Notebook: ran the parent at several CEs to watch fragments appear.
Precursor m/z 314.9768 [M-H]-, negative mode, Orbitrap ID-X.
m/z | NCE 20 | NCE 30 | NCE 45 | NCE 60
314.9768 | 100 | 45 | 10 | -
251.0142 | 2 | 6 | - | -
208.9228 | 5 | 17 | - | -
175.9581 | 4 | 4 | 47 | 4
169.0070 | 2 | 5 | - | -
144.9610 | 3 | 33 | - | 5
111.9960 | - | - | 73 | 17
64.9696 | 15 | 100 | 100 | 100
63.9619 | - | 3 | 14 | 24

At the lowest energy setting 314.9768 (C12H9Cl2N2O2S-) is the base peak; at the highest, 64.9696 (HO2S-) is.
Question: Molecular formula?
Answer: C12H10Cl2N2O2S
Question: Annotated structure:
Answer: O=S(=O)(NCc1ccncc1)c1cc(Cl)ccc1Cl
